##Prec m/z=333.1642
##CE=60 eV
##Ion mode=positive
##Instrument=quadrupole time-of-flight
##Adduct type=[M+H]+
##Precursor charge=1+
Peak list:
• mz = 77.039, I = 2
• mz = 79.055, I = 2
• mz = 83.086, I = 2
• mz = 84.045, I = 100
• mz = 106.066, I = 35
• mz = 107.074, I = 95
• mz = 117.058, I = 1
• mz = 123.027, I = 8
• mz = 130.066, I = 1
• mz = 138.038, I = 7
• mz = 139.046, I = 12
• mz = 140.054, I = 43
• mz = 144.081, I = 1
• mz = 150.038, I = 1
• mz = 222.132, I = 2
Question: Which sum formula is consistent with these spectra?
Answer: C18H24N2O2S
Question: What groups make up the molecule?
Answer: amide; lactam; thioether; benzene ring
Question: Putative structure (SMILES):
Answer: Cc1cc(SC2CCCCC2)ccc1NC(=O)C1CCC(=O)N1
